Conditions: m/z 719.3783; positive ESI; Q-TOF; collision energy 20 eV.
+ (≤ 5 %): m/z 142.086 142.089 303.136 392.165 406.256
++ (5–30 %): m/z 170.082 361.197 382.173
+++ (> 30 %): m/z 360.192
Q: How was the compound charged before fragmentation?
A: [2M+H]+
Q: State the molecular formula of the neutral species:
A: C19H25N3O4
Q: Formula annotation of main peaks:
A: 360.192 C19H26N3O4+, 170.082 C8H12NO3+
Q: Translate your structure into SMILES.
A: Cc1ccc(C(=O)NC2CC2)cc1NC(=O)C1CCC(C(=O)N(C)C)O1
